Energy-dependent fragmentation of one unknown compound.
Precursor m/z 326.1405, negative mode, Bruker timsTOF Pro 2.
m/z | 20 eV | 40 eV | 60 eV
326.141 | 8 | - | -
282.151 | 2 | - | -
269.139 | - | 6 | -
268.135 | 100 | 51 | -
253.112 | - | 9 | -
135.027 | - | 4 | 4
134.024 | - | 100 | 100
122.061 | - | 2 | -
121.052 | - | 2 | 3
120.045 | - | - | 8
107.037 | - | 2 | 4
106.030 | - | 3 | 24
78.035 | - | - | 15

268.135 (C17H18NO2-) dominates at low energy and 134.024 (C7H4NO2-) at high energy.
Adduct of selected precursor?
[M-H]-
Identify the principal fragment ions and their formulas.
268.135 C17H18NO2-, 134.024 C7H4NO2-
From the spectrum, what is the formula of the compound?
C19H21NO4
Any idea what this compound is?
2-{4-[2-(3,5-dimethylphenyl)-N-methylacetamido]phenoxy}acetic acid
Annotation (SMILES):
C(=O)(O)COc1ccc(N(C)C(=O)Cc2cc(C)cc(C)c2)cc1
